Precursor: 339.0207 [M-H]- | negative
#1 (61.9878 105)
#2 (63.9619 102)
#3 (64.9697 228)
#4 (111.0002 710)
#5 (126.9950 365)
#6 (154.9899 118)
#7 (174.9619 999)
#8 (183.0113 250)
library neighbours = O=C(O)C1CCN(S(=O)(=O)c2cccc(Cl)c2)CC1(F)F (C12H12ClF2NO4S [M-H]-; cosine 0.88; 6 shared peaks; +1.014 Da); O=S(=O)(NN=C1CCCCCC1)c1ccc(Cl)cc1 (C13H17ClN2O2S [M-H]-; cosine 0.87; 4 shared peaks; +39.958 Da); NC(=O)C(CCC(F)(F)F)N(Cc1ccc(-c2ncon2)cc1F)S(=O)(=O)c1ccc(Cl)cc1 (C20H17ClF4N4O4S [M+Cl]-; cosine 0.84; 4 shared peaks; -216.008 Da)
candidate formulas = C16H9F4O2P (+1.0 ppm), C14H13ClN2O4S (-1.4 ppm), C14H19Cl2FS2 (-2.8 ppm), C15H8N4O4S (+4.0 ppm), C10H14FN2O6PS (-4.3 ppm); 69 CHNOPSFCl formulas within 5 ppm
formula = C14H13ClN2O4S
fragments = 174.9619 C6H4ClO2S-, 111.0002 C6H4Cl-, 64.9697 HO2S-
smiles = c1ccc(Cl)cc1S(=O)(=O)N(CC(=O)O)Cc1ccccn1
instrument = Orbitrap ID-X
collision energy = NCE 60
